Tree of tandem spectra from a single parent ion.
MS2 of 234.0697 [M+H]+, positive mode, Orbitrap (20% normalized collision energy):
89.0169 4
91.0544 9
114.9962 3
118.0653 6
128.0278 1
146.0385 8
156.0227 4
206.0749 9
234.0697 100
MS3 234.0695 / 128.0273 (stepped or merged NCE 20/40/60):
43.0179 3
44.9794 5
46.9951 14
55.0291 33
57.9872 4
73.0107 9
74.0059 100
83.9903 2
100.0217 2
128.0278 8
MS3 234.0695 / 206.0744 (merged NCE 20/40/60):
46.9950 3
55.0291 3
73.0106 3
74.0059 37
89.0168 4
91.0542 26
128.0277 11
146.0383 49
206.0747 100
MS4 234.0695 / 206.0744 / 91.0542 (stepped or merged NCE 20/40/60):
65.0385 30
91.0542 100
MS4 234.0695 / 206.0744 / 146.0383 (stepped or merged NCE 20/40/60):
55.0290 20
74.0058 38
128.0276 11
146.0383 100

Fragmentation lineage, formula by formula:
C11H12N3OS+, minus C7H6O gives C4H6N3S+
C11H12N3OS+, minus CO gives C10H12N3S+, minus C3H5N3S gives C7H7+
- What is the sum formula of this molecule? C11H11N3OS
- Suggested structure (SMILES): CSc1nc(=O)c(Cc2ccccc2)n[nH]1
